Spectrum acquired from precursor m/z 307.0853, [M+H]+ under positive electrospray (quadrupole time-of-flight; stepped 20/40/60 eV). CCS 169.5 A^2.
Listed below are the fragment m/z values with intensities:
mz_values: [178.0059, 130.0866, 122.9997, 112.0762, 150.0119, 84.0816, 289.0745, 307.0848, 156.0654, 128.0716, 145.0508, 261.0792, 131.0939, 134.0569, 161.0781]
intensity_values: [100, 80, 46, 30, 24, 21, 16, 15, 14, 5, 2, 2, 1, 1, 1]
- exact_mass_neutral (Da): 306.0771
- Possible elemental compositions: C12H22Cl2F2S (-2.3 ppm), C13H20ClO4P (-2.4 ppm), C15H15ClN2O3 (+3.0 ppm); 66 CHNOPSFCl formulas within 10 ppm
- Molecular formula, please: C15H15ClN2O3
- Neutral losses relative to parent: H2O (water) to 289.0745
- Diagnostic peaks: 84.0816 = tetrahydropyridinium (piperidine type)
- Top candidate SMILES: O=C(O)C1CCCN(C(=O)c2cc3cc(Cl)ccc3[nH]2)C1
